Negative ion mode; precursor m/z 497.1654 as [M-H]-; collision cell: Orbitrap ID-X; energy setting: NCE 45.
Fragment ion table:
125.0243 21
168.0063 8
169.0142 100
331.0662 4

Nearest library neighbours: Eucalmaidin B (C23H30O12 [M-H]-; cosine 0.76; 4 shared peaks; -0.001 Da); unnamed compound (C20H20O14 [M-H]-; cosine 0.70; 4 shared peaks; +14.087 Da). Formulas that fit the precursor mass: C20H28ClFN8O2S (-0.3 ppm), C23H30O12 (-2.1 ppm), C18H27FN10O2S2 (-3.4 ppm), C19H25F2N8O4P (+4.5 ppm); 199 CHNOPSFCl formulas within 5 ppm. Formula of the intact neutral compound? C23H30O12. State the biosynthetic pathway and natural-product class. Shikimates and Phenylpropanoids > Phenolic acids (C6-C1) > Gallotannins. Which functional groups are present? carboxylic acid, ester, phenol, alcohol, glycoside, benzene ring. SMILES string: CC(C)(O)C1CC=C(C(=O)OCC2OC(Oc3cc(C(=O)O)cc(O)c3O)C(O)C(O)C2O)CC1. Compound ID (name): cypellocarpin A.
